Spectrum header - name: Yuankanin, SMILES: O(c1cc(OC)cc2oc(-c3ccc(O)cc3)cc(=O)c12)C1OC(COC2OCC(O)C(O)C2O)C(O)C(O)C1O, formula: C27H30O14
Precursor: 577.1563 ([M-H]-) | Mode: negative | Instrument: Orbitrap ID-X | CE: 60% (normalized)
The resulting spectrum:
m/z	Intensity
165.0182	5
240.0420	6
268.0366	59
282.0518	3
283.0601	100
